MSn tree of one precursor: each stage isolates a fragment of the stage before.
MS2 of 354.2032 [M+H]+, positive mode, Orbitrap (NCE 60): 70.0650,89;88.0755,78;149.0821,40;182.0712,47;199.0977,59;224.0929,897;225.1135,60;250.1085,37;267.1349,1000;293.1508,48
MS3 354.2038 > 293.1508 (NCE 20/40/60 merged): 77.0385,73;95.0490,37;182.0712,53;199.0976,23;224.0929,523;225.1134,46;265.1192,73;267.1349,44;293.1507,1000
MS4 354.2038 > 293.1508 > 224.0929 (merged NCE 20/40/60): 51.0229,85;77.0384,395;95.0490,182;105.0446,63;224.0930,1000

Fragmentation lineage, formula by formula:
C18H24N7O+ -(C2H7NO)-> C16H17N6+ -(C4H7N)-> C12H10N5+
Q: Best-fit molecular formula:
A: C18H23N7O
Q: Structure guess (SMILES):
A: Cn1ncc2c(Nc3ccccc3)nc(N3CCN(CCO)CC3)nc21
